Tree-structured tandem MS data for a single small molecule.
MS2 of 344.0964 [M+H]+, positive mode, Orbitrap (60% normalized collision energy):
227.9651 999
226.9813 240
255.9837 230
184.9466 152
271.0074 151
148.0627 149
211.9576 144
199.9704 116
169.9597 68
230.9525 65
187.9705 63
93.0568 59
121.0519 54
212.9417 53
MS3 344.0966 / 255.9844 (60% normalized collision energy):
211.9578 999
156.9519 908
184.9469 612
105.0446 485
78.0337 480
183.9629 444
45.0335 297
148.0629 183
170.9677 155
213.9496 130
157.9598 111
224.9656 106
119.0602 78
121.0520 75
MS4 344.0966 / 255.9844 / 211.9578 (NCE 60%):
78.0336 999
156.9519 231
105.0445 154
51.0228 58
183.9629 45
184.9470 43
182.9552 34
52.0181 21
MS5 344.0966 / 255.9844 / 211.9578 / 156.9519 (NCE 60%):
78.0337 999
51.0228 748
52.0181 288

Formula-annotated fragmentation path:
C14H23BrN3O2+, minus C5H14N gives C9H9BrN2O2+, minus C2H4O gives C7H5BrN2O+, minus C2HNO gives C5H4BrN+
Formula	C14H22BrN3O2
Smiles	CCN(CC)CCNC(=O)c1cc(Br)c(N)cc1OC
Name	bromopride
